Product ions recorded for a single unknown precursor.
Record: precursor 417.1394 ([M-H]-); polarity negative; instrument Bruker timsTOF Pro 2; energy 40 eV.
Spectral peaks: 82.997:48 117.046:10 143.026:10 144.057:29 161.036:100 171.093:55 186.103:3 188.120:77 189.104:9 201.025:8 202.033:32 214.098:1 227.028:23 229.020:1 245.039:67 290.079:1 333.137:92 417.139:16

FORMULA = C23H22N4O2S
GROUPS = amide; benzene ring; thiophene; imidazole
SMILES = CC(C)C(NC(=O)c1ccc(NC(=O)c2cccs2)cc1)c1nc2ccccc2[nH]1
